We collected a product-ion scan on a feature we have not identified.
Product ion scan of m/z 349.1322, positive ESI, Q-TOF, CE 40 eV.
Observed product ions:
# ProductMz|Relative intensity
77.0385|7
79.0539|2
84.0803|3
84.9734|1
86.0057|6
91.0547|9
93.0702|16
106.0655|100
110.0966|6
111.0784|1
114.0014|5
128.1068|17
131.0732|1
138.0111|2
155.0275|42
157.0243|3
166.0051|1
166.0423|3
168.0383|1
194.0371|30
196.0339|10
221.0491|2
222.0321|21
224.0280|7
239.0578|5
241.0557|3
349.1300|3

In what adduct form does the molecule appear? [M+H]+. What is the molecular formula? C18H21ClN2O3. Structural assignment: O=C1C(C(=O)N2C3CCC2CC(O)C3)CCN1c1cccc(Cl)c1.
